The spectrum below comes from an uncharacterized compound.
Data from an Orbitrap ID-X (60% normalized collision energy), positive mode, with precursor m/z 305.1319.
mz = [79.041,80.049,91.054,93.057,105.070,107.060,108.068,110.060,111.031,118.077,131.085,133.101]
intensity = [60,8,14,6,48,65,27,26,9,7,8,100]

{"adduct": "[M+H]+", "formula": "C16H20N2O2S", "smiles": "Cc1cc(C)c(C)c(S(=O)(=O)NCc2ccccn2)c1C"}
